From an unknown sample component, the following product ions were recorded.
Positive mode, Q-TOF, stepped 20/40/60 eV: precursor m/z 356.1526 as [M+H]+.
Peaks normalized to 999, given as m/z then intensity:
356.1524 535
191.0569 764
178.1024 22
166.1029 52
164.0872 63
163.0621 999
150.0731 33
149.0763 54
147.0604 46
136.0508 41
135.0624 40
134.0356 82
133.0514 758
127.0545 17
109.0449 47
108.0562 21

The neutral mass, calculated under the [M+H]+ assumption, is 356.1526 - 1.0073 = 355.1453 Da.
Of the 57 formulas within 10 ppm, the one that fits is C18H18FN5O2 (+2.5 ppm, RDBE 12).
Interpreting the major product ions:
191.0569 C8H7N4O2+, loss of C10H12FN
166.1029 C10H13FN+, loss of C8H6N4O2
164.0872 C10H11FN+, loss of C8H8N4O2
149.0763 C10H10F+, loss of C8H9N5O2
147.0604 C10H8F+, loss of C8H11N5O2
133.0514 C6H5N4+, loss of C12H14FNO2
109.0449 C7H6F+, loss of C11H13N5O2; fluorobenzyl
Structural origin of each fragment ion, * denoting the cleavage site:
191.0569 *C(=O)Cn1cnc2c(cnn2C)c1=O
166.1029 *N1CCc2cccc(F)c2C1C
164.0872 *N1CCc2cccc(F)c2C1C
149.0763 *CCc1cccc(F)c1C(*)C
Best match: c12cccc(F)c1C(C)N(C(=O)Cn1cnc3c(cnn3C)c1=O)CC2 [C18H18FN5O2]
Any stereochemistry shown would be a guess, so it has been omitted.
